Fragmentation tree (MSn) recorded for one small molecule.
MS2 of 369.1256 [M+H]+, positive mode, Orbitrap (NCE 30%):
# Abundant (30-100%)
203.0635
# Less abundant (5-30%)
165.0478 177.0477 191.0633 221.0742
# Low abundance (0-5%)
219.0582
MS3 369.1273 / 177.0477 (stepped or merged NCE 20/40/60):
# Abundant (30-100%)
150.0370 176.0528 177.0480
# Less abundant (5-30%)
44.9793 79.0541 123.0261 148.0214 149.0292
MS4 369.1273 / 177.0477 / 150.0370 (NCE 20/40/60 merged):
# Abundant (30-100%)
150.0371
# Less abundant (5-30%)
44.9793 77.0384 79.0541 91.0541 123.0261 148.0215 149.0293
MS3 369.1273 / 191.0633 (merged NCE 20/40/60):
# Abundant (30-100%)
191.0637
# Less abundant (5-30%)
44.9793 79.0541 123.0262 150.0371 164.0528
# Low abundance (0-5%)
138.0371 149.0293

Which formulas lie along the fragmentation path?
C20H21N2O3S+, minus C11H12O3 gives C9H9N2S+, minus CHN gives C8H8NS+
C20H21N2O3S+, minus C10H10O3 gives C10H11N2S+
1. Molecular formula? C20H20N2O3S
2. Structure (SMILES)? Cc1cccc2sc(N3CC(OC(=O)C(C)Oc4ccccc4)C3)nc12
